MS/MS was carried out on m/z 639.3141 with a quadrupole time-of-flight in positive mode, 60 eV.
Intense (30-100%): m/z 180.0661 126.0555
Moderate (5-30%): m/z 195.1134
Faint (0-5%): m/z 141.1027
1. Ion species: [2M+H]+
2. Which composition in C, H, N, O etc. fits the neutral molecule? C16H21N3O4
3. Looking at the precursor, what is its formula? C32H43N6O8+
4. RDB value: 8
5. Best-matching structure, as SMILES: Cc1cc(O)cc(=O)n1CCC(=O)N1CCCC2C(=O)NCC21
